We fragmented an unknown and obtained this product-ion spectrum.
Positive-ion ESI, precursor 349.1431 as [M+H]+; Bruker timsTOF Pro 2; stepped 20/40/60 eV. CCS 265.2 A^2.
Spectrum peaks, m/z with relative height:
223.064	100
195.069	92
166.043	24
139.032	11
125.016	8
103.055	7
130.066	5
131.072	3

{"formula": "C17H21ClN4O2", "smiles": "CCCCc1noc(CN2CCNC(=O)C2c2ccccc2Cl)n1"}
